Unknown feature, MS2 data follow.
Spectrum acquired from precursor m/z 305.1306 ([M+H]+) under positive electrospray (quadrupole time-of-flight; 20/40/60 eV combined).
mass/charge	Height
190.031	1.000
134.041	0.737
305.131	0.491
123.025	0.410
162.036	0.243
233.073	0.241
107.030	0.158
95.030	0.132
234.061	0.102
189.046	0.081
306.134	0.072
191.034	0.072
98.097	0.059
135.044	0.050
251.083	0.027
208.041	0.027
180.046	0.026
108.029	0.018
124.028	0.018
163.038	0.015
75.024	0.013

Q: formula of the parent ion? C16H18FN2O3+
Neutral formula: C16H17FN2O3
RDB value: 9
Which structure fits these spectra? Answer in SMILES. CC1OCCN(C(=O)c2ncoc2-c2ccc(F)cc2)C1C
